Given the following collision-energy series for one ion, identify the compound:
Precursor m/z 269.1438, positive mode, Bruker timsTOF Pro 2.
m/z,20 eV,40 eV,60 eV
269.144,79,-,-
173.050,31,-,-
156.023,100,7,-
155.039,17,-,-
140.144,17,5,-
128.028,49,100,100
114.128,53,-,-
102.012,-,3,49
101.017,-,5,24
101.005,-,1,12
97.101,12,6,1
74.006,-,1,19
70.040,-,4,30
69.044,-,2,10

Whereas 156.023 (C5H6N3OS+) is the most intense fragment under gentle conditions, 128.028 (C4H6N3S+) prevails under harsh ones.
1. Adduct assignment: [M+H]+
2. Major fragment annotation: 173.050 C5H9N4OS+; 156.023 C5H6N3OS+; 155.039 C5H7N4S+; 140.144 C9H18N+; 128.028 C4H6N3S+; 114.128 C7H16N+; 102.012 C2H4N3S+; 101.005 C4H5OS+
3. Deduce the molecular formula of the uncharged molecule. C12H20N4OS
4. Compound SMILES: CC(Sc1nnc[nH]1)C(=O)NC1CCCCCC1
